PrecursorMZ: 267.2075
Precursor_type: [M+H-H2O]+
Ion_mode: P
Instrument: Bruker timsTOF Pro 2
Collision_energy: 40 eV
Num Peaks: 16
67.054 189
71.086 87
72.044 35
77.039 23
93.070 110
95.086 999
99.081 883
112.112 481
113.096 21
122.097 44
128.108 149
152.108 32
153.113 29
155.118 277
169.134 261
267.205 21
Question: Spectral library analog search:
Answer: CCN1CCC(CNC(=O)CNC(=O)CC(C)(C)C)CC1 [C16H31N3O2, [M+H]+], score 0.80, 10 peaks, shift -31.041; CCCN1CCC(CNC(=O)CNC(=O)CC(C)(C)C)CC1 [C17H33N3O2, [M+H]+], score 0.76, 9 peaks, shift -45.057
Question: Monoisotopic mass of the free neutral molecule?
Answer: 284.2100
Question: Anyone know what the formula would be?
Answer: C15H28N2O3
Question: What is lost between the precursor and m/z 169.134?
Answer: C6H10O
Question: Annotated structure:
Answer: C(NC(=O)CC(C)(C)C)C(=O)NC1CCCCC1CO
